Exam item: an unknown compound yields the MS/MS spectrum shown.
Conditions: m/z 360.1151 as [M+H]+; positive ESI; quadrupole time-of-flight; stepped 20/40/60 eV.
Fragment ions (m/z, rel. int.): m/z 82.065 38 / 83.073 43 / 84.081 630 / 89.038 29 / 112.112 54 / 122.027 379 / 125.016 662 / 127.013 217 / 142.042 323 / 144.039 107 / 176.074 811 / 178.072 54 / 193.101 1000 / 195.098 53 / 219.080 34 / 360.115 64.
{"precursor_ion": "C15H23ClN3O3S+", "formula": "C15H22ClN3O3S", "rdbe": "6", "smiles": "CCS(=O)(=O)N1CCC(NC(=O)NCc2ccccc2Cl)CC1"}
